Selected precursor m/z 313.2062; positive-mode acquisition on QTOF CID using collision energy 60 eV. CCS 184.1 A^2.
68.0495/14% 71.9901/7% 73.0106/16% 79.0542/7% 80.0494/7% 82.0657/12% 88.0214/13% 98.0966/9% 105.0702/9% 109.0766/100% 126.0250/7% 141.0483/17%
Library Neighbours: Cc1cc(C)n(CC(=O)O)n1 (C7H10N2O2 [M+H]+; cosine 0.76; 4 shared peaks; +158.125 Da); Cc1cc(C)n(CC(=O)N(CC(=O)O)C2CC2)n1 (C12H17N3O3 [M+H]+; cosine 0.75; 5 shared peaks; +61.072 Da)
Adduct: [M+H]+
Formula: C15H28N4OS
Precursor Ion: C15H29N4OS+
Fragments: 141.0483 C6H9N2S+, 109.0766 C6H9N2+, 68.0495 C4H6N+
Smiles: CC1CN(c2nc(C(C)(C)C)ns2)CCN1CC(C)(C)O
